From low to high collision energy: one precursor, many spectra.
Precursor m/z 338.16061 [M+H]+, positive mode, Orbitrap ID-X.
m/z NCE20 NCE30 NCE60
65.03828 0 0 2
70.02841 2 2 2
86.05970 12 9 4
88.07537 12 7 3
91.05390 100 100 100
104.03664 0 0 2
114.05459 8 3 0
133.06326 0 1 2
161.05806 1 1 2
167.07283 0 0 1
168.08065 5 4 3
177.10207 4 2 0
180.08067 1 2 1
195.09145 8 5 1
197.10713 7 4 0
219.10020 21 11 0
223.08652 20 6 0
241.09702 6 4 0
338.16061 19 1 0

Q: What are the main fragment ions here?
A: 91.05390 C7H7+; 88.07537 C4H10NO+; 86.05970 C4H8NO+
Q: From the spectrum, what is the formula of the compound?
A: C18H19N5O2
Q: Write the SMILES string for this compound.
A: O=C(c1nnn(Cc2ccccc2)c1-n1cccc1)N1CCOCC1
